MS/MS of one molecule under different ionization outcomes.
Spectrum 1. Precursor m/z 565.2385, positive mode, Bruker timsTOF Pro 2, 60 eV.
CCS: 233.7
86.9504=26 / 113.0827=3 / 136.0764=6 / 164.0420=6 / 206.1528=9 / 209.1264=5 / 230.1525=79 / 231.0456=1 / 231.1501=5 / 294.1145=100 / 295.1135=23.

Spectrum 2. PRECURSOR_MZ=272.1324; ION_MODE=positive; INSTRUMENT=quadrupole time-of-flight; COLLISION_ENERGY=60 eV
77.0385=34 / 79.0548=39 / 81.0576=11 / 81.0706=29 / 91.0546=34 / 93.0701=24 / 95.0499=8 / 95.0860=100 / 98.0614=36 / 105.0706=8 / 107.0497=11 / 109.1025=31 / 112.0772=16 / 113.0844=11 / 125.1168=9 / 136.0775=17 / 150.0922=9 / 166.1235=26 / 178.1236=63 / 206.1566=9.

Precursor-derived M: 271.1246 from 565.2385 as [2M+Na]+, 271.1251 from 272.1324 as [M+H]+.
formula: C13H21NO3S
fragments: from the [2M+Na]+ precursor, 294.1145 C13H21NNaO3S+, 230.1525 C13H21NNaO+, 206.1528 C13H20NO+, 136.0764 C8H10NO+, 86.9504 NaO2S+
smiles: C12CCC(C1)C(CC(=O)N(C)C1CS(=O)(=O)C1)C2
